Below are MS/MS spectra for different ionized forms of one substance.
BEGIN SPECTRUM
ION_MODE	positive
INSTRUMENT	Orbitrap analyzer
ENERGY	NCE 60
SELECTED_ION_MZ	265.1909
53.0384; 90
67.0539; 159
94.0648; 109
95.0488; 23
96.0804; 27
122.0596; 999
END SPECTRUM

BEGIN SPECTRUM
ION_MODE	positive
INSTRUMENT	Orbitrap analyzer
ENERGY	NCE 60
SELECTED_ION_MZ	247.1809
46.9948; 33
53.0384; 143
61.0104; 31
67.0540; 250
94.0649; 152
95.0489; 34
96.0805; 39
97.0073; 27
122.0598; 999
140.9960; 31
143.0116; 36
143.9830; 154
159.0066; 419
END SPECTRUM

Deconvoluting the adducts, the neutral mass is 264.1836 from 265.1909 as [M+H]+; 264.1842 from 247.1809 as [M+H-H2O]+.
- What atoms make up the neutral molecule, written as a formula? C15H24N2O2
- Fragment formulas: from the [M+H]+ precursor, 122.0596 C7H8NO+; 94.0648 C6H8N+; 67.0539 C5H7+; 53.0384 C4H5+
- Structure, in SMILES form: C1CCCCCC1(O)CNC(=O)c1ccc(C)n1C
